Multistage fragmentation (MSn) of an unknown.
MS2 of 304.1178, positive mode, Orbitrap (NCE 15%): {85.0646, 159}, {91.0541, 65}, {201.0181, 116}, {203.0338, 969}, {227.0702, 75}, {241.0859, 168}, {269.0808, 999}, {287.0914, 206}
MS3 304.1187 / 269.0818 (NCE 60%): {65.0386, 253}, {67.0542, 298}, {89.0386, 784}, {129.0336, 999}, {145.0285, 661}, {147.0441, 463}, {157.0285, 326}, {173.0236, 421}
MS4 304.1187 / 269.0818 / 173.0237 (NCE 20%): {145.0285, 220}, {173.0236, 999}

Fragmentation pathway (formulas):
C16H18NO5+, minus H5NO gives C16H13O4+, minus C6H8O gives C10H5O3+
{"adduct": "[M+NH4]+", "formula": "C16H14O5", "class": "Coumarins and derivatives / Furanocoumarins", "name": "Heraclenin", "smiles": "CC1(C)OC1COc1c2occc2cc2ccc(=O)oc12", "reported_from": "Prangos uloptera, Ammi majus, Stauranthus perforatus, Phebalium filifolium and 14 more"}
